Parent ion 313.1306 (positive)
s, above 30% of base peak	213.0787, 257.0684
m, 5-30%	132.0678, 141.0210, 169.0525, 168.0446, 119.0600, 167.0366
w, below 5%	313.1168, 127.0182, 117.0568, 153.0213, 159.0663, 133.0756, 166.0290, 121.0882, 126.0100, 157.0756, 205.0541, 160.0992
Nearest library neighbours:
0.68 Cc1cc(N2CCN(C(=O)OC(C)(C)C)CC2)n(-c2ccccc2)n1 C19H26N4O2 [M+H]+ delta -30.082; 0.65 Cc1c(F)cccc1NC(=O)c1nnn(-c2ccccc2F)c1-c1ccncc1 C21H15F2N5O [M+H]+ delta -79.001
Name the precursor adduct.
[M+H]+
Calc. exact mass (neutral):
312.1241
Which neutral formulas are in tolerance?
C15H21ClN2O3 (-2.4 ppm), C8H17F5N4O3 (+4.0 ppm), C14H18F2N4S (+4.2 ppm); 20 CHNOPSFCl formulas within 5 ppm
Formula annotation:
C15H21ClN2O3
Resolved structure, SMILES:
CC(C)(C)OC(=O)Nc1ccc(Cl)cc1N1CCOCC1
Which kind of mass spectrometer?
Orbitrap ID-X
Energy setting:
merged NCE 20/30/60
